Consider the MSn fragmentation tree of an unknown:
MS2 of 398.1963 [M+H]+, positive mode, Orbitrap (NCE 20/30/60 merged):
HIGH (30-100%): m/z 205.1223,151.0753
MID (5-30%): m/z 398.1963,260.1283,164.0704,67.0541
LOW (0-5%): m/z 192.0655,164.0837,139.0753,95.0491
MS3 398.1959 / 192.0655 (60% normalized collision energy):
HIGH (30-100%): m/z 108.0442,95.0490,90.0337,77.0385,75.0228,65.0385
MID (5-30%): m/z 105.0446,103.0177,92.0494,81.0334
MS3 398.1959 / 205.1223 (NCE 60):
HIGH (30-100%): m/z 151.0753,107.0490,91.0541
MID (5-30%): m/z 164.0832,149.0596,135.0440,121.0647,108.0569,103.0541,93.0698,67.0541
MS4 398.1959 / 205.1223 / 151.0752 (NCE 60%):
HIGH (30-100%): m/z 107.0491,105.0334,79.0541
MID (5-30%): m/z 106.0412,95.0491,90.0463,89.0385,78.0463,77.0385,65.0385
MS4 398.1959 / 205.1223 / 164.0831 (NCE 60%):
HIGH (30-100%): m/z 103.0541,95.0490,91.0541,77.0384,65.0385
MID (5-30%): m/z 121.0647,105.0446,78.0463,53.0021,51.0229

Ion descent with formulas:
C23H28NO5+, minus C13H18O2 gives C10H10NO3+
C23H28NO5+, minus C10H11NO3 gives C13H17O2+, minus C4H6 gives C9H11O2+
C23H28NO5+, minus C10H11NO3 gives C13H17O2+, minus C3H5 gives C10H12O2+
What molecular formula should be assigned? C23H27NO5. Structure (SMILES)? CCOC(=O)c1ccc(NC(=O)C2(c3ccc(OC)c(OC)c3)CCCC2)cc1.
